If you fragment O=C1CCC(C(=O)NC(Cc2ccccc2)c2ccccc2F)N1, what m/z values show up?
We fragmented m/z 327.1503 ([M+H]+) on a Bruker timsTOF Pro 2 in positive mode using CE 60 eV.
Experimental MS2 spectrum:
77.039|90 C6H5+; 84.044|227 C4H6NO+
101.038|311 C8H5+; 103.054|327 C8H7+
121.045|205 C8H6F+; 151.054|80
152.062|57; 165.072|46
176.062|79 C14H8+; 177.069|110 C14H9+
178.078|999 C14H10+; 179.086|271 C14H11+
183.061|352; 184.068|357
196.068|142 C14H9F+; 197.077|153 C14H10F+
CCS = 200.3
